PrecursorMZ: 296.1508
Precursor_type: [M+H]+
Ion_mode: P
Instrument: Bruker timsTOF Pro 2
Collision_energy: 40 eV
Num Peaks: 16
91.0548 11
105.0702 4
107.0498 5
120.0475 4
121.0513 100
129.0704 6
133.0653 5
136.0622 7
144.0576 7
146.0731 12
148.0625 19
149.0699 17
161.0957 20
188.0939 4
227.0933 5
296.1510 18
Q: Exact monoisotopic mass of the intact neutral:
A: 295.1433
Q: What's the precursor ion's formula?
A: C16H18N5O+
Q: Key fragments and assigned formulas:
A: 161.0957 C11H13O+; 148.0625 C6H6N5+; 121.0513 C5H5N4+
Q: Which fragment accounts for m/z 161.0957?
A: C11H13O+
Q: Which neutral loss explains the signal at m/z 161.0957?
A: C5H5N5
Q: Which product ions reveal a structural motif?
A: 91.0548 = benzyl/tropylium
Q: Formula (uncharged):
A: C16H17N5O
Q: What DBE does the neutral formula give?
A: 11
Q: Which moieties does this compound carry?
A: methoxy, aniline nitrogen, benzene ring, pyrrolidine
Q: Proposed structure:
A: COc1ccc(C2CCCN2c2ccc3nncn3n2)cc1
